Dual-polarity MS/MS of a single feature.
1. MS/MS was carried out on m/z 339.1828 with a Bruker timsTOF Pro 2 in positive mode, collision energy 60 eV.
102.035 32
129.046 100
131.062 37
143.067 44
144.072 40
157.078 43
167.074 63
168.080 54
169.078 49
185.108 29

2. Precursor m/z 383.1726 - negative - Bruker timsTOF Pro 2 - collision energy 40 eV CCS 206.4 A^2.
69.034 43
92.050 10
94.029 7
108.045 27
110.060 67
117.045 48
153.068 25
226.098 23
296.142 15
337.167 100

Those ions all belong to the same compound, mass 338.1755 from 339.1828 as [M+H]+, 338.1744 from 383.1726 as [M+HCOO]-.
Elemental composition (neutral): C19H22N4O2. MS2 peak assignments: from the [M+HCOO]- precursor, 337.167 C19H21N4O2-, 117.045 C7H5N2-, 110.060 C6H8NO-, 108.045 C6H6NO-, 69.034 C4H5O-. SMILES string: Cc1noc(C)c1CC(=O)NC1CCCN(c2ccccc2C#N)C1.
